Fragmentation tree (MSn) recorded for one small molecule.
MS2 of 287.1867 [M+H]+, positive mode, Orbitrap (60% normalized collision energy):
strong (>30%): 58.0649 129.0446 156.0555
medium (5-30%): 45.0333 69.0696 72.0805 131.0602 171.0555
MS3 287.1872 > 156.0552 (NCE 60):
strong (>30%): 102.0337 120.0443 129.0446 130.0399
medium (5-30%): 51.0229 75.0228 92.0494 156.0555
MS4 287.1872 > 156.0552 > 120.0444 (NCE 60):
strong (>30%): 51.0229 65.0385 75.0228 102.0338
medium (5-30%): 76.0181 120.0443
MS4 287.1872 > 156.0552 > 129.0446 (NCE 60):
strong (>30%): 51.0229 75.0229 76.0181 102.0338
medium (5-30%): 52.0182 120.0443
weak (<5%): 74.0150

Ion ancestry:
C16H23N4O+ -(C7H17NO)-> C9H6N3+ -(CHN)-> C8H5N2+
Formula: C16H22N4O
Proposed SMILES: CC(C)C(CN(C)C)NC(=O)c1nncc2ccccc12
